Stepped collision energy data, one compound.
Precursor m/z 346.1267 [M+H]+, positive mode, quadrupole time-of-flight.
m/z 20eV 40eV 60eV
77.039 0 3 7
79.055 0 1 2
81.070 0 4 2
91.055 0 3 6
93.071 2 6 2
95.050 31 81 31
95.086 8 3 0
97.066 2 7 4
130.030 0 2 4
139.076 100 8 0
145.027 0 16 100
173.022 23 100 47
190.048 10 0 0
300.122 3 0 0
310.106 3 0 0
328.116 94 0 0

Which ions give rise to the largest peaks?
328.116 C16H17F3NO3+; 190.048 C8H7F3NO+; 173.022 C8H4F3O+; 145.027 C7H4F3+
Based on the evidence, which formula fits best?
C16H18F3NO4
Molecular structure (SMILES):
O=C(NCC(C(=O)O)C1CCOCC1)c1ccccc1C(F)(F)F
